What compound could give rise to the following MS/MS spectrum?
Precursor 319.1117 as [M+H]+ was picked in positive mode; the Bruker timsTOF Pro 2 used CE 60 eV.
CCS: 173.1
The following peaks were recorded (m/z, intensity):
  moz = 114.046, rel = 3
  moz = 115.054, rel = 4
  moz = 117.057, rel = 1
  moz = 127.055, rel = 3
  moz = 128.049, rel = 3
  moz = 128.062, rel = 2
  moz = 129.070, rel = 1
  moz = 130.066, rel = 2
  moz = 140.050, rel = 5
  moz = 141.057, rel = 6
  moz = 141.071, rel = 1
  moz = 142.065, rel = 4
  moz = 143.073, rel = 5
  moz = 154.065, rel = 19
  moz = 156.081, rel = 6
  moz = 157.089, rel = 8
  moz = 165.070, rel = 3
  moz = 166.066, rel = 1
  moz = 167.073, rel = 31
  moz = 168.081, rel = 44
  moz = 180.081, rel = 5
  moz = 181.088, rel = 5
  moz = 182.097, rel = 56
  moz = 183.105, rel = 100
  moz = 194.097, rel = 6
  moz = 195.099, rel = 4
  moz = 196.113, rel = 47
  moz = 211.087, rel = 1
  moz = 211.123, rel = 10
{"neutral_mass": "318.1038", "formula": "C16H18N2O3S", "rdbe": "9", "smiles": "O=S(C)(=O)CCNC(=O)c1cc(C2CC2)nc2ccccc12"}
